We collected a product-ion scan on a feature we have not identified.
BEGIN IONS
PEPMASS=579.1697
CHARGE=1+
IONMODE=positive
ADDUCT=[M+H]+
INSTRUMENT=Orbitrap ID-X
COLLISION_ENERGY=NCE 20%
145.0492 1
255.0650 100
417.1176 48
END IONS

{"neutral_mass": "578.1636", "precursor_ion": "C27H31O14+", "fragments": "417.1176 C21H21O9+; 255.0650 C15H11O4+", "neutral_losses": "C6H10O5 (an anhydrohexose) to 417.1176", "formula": "C27H30O14", "rdbe": "13", "class": "Phenylpropanoids and polyketides > Flavonoids", "np_class": "Shikimates and Phenylpropanoids > Flavonoids > Flavones", "groups": "phenol; alcohol; glycoside; benzene ring", "smiles": "c1(-c2ccccc2)cc(=O)c2c(O)cc(OC3OC(COC4OC(CO)C(O)C(O)C4O)C(O)C(O)C3O)cc2o1", "name": "Chrysin 7-O-beta-gentiobioside"}
